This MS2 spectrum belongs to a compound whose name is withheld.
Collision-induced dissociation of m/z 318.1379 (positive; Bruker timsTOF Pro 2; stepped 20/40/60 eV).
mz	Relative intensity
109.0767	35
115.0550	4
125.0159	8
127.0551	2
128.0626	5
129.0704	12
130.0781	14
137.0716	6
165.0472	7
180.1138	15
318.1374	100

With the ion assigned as [M+H]+, the free molecule has mass 318.1379 - 1.0073 = 317.1306.
Considering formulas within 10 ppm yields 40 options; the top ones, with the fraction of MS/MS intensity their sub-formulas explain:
C12H17F2N5O3 +2.1 ppm, 98%
C17H20ClN3O +3.6 ppm, 100%
C16H20N3O2P +4.1 ppm, 100%
C15H16FN5O2 +5.7 ppm, 100%
C10H17ClFN9 +8.4 ppm, 98%
Fragment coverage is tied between C17H20ClN3O and C16H20N3O2P; the assignment is C17H20ClN3O (+3.6 ppm, RDBE 9).
Top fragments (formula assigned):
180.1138 C9H14N3O+, loss of C8H7Cl
165.0472 C10H10Cl+, loss of C7H11N3O
137.0716 C7H9N2O+, loss of C10H12ClN
130.0781 C10H10+, loss of C7H11ClN3O
129.0704 C10H9+, loss of C7H12ClN3O
128.0626 C10H8+, loss of C7H13ClN3O
125.0159 C7H6Cl+, loss of C10H15N3O; chlorobenzyl
115.0550 C9H7+, loss of C8H14ClN3O
109.0767 C6H9N2+, loss of C11H12ClNO
Interpreted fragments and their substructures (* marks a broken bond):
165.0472 *C1CC(c2ccc(Cl)cc2)C1
137.0716 *C(=O)Cc1cn(C)nc1C
130.0781 *c1ccc(C2CC(*)C2)cc1
129.0704 *c1ccc(C2CC(*)C2)cc1
Identified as 2-(1,3-dimethyl-1H-pyrazol-4-yl)-N-[(1r,3r)-3-(4-chlorophenyl)cyclobutyl]acetamide (C17H20ClN3O); SMILES: Cc1nn(C)cc1CC(=O)NC1CC(c2ccc(Cl)cc2)C1
